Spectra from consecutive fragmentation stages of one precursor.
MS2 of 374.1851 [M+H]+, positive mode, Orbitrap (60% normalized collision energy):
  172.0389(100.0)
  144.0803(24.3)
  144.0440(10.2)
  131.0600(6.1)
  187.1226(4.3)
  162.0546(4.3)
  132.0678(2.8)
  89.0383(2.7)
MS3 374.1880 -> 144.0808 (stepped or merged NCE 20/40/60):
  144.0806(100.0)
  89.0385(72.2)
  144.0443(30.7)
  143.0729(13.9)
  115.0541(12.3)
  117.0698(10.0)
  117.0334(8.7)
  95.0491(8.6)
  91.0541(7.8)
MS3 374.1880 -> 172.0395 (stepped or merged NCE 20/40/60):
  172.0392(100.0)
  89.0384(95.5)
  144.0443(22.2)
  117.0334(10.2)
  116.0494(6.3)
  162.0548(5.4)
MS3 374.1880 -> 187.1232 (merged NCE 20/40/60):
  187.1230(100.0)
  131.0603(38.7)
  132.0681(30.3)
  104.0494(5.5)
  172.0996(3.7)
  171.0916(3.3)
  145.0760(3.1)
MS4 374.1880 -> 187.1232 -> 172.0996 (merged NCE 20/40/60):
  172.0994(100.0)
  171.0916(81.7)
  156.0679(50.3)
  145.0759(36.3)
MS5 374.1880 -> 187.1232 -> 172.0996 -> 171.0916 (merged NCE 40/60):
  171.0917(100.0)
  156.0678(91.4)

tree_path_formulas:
C23H24N3O2+ -(C13H14N2O2)-> C10H10N+
C23H24N3O2+ -(C13H18N2)-> C10H6NO2+
C23H24N3O2+ -(C11H9NO2)-> C12H15N2+ -(CH3)-> C11H12N2+ -(H)-> C11H11N2+
Formula	C23H23N3O2
Smiles	CC(C)n1cc(C(=O)NCCc2c[nH]c3ccccc23)c2ccccc2c1=O
